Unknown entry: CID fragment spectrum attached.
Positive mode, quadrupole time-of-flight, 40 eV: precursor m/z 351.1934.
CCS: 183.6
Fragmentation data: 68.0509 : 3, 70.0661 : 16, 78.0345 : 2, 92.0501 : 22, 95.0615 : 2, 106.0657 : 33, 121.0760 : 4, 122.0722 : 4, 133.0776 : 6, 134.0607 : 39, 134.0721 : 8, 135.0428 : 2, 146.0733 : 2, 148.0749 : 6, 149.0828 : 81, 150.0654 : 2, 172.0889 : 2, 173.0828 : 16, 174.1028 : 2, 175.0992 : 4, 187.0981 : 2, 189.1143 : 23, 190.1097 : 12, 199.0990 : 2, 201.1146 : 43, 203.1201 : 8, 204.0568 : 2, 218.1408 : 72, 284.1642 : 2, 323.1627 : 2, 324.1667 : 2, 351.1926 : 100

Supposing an [M+H]+ ion, M works out to 351.1934 - 1.0073 = 350.1861 Da.
formula_candidates=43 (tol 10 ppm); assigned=C19H22N6O; error=+1.8 ppm; rdbe=12
Peak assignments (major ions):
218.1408 C11H16N5+, loss of C8H7NO
201.1146 C11H13N4+, loss of C8H10N2O
189.1143 C10H13N4+, loss of C9H10N2O
173.0828 C9H9N4+, loss of C10H14N2O
149.0828 C7H9N4+, loss of C12H14N2O
134.0607 C8H8NO+, loss of C11H15N5
106.0657 C7H8N+, loss of C12H15N5O
92.0501 C6H6N+, loss of C13H17N5O
70.0661 C4H8N+, loss of C15H15N5O; pyrrolinium (proline/pyrrolidine immonium)
Fragments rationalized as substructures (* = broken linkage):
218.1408 *N1CCC(Nc2ccc3nc(C)cn3n2)C1
201.1146 *CCC(C*)Nc1ccc2nc(C)cn2n1
149.0828 *Nc1ccc2nc(C)cn2n1
134.0607 *C(=O)CCc1cccnc1
All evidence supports C19H22N6O with the connectivity Cc1cn2nc(NC3CCN(C(=O)CCc4cccnc4)C3)ccc2n1.
